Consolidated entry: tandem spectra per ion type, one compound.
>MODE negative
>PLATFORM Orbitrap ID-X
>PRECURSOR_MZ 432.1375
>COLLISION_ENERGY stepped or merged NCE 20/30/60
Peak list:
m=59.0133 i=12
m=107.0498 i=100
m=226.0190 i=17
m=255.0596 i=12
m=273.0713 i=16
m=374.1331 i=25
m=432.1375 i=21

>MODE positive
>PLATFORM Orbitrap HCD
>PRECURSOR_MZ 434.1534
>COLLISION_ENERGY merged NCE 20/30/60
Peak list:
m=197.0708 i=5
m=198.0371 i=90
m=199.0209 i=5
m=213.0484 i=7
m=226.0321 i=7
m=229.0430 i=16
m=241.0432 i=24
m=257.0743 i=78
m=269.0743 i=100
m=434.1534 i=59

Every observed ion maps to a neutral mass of 433.1448 from 432.1375 as [M-H]-; 433.1461 from 434.1534 as [M+H]+.
1. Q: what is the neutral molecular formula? C24H23N3O3S
2. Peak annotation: from the [M-H]- precursor, 374.1331 C22H20N3OS-; 255.0596 C14H11N2OS-; 107.0498 C7H7O-; 59.0133 C2H3O2-
3. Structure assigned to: N-[(6-ETHYL-5-OXO-5,6-DIHYDROPYRIDO[2,3-B][1,5]BENZOTHIAZEPIN-9-YL)METHYL]-2-(3-METHYLPHENOXY)ACETAMIDE
4. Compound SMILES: c1cc(C)cc(OCC(=O)NCc2ccc3c(c2)Sc2ncccc2C(=O)N3CC)c1
